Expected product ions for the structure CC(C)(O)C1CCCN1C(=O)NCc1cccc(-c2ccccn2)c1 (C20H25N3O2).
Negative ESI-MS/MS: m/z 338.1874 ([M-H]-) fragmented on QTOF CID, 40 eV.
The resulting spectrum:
data <- data.frame(mzs = c(280.1450, 209.0710, 181.0778, 154.0662, 128.1071, 126.0939, 112.0758, 84.0460),
  intensities = c(2, 12, 7, 4, 3, 7, 100, 15))
CCS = 185.8
